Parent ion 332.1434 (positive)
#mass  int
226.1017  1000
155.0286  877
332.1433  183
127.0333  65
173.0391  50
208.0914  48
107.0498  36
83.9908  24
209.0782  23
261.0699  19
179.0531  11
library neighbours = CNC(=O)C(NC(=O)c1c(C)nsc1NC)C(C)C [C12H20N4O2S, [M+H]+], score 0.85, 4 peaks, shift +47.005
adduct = [M+H]+
formula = C17H21N3O2S
groups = amide; benzene ring; thiazole
smiles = CCNc1nc(C(=O)N2Cc3ccccc3OC(C)(C)C2)cs1
name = 4-(2,2-dimethyl-2,3,4,5-tetrahydro-1,4-benzoxazepine-4-carbonyl)-N-ethyl-1,3-thiazol-2-amine
instrument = Bruker timsTOF Pro 2
collision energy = stepped 20/40/60 eV
ccs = 179.5
